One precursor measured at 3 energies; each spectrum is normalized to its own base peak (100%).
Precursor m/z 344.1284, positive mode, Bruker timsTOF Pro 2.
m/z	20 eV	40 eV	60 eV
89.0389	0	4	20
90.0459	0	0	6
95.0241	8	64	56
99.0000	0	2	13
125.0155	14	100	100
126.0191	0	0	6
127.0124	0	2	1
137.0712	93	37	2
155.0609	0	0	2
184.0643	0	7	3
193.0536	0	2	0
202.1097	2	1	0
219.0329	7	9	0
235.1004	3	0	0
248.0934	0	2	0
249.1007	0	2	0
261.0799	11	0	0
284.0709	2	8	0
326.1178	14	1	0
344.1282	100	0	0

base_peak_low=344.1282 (C17H19ClN5O+); base_peak_high=125.0155 (C7H6Cl+)
1. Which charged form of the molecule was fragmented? [M+H]+
2. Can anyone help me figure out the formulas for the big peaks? 326.1178 C17H17ClN5+, 137.0712 C7H9N2O+, 125.0155 C7H6Cl+, 95.0241 C4H3N2O+, 89.0389 C7H5+
3. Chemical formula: C17H18ClN5O
4. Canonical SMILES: c1cc(C(=O)Nc2ccnn2Cc2cccc(Cl)c2)nn1C(C)C
5. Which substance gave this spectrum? N-{1-[(3-chlorophenyl)methyl]-1H-pyrazol-5-yl}-1-(propan-2-yl)-1H-pyrazole-3-carboxamide
